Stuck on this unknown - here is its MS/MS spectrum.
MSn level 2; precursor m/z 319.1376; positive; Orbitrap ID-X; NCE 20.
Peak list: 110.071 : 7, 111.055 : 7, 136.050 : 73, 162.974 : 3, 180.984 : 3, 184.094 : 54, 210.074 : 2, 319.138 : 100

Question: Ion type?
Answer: [M+H]+
Question: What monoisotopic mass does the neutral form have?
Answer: 318.1304
Question: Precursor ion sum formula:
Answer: C13H18F3N4O2+
Question: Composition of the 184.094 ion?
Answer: C7H13F3NO+
Question: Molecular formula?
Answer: C13H17F3N4O2
Question: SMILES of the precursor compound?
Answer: Cc1nccc(NC(=O)N2CCCC(O)(C(F)(F)F)CC2)n1
